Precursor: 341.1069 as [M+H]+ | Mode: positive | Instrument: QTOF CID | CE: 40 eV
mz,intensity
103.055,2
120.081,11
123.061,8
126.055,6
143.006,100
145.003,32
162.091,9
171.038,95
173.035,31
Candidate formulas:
C16H18ClFN2O3 (+1.8 ppm), C12H19F3N4S2 (-2.1 ppm), C12H14F2N8S (-10.0 ppm); 89 CHNOPSFCl formulas within 10 ppm
Which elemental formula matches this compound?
C16H18ClFN2O3
Can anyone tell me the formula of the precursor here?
C16H19ClFN2O3+
Mass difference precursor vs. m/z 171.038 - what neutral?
C7H10N2O3
Deduced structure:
C(C)(C)(C(=O)NCCN1C(=O)CCC1=O)c1ccc(Cl)cc1F
